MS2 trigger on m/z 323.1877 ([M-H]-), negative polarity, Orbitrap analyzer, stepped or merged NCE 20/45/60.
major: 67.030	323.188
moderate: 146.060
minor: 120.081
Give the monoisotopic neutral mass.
324.1950
Formula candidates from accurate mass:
C19H24N4O (-0.1 ppm), C15H29FO6 (+0.5 ppm), C9H22F2N10O (+1.1 ppm), C16H33FOS2 (-2.2 ppm); 12 CHNOPSFCl formulas within 5 ppm
What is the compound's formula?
C19H24N4O
What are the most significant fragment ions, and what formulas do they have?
120.081 C8H10N-; 67.030 C3H3N2-
Give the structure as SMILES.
c1c(NC(=O)N2C3CCC2CC(n2cccn2)C3)ccc(C)c1C
